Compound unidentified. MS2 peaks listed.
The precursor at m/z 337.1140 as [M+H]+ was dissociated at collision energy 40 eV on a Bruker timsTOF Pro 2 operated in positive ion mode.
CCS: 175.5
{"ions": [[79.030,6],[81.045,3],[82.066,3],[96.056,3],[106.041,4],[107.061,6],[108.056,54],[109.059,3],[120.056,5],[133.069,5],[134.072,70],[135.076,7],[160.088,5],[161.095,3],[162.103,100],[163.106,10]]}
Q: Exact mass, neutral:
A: 336.1056
Q: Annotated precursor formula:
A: C15H18FN4O2S+
Q: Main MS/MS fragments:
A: 162.103 C9H12N3+, 134.072 C7H8N3+, 108.056 C5H6N3+
Q: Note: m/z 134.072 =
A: C7H8N3+
Q: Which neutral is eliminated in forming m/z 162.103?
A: C6H6FNO2S
Q: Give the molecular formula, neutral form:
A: C15H17FN4O2S
Q: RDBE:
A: 9
Q: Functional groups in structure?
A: sulfonamide; benzene ring; piperidine; aryl fluoride
Q: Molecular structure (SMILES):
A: O=S(=O)(NC1CCCN(c2cnccn2)C1)c1cccc(F)c1
